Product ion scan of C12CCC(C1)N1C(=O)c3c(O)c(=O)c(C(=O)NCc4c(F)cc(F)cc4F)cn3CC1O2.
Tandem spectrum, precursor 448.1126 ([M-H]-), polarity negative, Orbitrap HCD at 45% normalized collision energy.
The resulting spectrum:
strong (>30%): 177.0295 202.0247 286.0821
medium (5-30%): 166.0101 176.0217 301.0418 343.0392 364.0537
